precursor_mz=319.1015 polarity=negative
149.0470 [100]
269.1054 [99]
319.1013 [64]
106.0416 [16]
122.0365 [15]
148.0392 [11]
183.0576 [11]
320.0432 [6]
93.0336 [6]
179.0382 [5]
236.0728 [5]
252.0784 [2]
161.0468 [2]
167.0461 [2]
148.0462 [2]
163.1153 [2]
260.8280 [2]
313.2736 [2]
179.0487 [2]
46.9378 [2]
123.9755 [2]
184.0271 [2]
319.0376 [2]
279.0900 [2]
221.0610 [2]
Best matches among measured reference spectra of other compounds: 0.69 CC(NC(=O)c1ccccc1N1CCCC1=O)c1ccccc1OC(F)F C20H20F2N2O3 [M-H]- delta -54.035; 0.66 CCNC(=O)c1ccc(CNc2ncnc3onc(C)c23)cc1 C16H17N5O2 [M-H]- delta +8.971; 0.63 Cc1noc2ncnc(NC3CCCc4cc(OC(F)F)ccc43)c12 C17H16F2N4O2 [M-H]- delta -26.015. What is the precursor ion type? [M-H]-. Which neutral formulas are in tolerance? C15H14F2N4O2 (+0.9 ppm), C9H20Cl2F2N6 (-2.1 ppm), C13H20O9 (-6.1 ppm), C9H16F4N4O4 (-6.2 ppm), C11H20ClF3N2O3 (-8.4 ppm); 62 CHNOPSFCl formulas within 10 ppm. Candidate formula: C15H14F2N4O2. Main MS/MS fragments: 269.1054 C14H13N4O2-; 149.0470 C6H5N4O-; 122.0365 C5H4N3O-; 106.0416 C5H4N3-; 93.0336 C6H5O-. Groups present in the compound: benzene ring; pyrimidine. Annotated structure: Cc1noc2ncnc(NC(C)c3ccccc3OC(F)F)c12. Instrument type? Bruker timsTOF Pro 2. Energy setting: stepped 20/40/60 eV. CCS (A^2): 167.0.
